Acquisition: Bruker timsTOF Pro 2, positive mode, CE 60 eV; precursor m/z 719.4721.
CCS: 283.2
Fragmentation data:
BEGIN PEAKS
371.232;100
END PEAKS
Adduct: [2M+Na]+
Neutral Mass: 348.2413
Formula: C20H32N2O3
Precursor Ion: C40H64N4NaO6+
